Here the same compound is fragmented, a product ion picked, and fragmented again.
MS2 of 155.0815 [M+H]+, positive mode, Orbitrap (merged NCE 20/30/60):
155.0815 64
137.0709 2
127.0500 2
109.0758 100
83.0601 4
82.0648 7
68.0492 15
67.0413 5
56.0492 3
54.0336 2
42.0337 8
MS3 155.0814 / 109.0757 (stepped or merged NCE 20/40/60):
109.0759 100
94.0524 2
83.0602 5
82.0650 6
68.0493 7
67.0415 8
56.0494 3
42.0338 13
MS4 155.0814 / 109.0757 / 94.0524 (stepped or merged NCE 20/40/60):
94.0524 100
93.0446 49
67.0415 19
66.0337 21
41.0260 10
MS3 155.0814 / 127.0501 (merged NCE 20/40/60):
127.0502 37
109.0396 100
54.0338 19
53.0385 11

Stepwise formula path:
C7H11N2O2+, minus CH2O2 gives C6H9N2+, minus CH3 gives C5H6N2+
C7H11N2O2+, minus C2H4 gives C5H7N2O2+
So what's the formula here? C7H10N2O2
Compound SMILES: c1nn(C)cc1C(C)C(=O)O
